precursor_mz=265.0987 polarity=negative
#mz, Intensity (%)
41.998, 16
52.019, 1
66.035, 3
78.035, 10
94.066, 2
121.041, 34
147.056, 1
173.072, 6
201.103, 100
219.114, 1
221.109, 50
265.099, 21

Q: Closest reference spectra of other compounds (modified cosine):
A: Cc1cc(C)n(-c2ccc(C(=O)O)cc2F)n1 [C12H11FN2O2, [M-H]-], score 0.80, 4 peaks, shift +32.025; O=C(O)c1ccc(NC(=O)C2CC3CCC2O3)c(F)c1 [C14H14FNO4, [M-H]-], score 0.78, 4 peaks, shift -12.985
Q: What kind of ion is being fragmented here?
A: [M-H]-
Q: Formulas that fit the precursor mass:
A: C13H15FN2O3 (-2.6 ppm), C13H18ClF3 (+4.0 ppm), C8H18N4O4S (+4.1 ppm); 12 CHNOPSFCl formulas within 5 ppm
Q: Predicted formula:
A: C13H15FN2O3
Q: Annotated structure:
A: O=C(O)c1cncc(C(=O)NC2CCCCC2F)c1
Q: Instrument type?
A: Orbitrap ID-X, MSn scans merged into one pseudo-MS2
Q: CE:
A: merged NCE 20/30/40/60
